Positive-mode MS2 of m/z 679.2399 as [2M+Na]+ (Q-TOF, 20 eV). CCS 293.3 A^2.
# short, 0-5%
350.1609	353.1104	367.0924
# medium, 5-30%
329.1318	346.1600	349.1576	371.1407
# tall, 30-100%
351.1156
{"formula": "C15H21FN2O3S"}
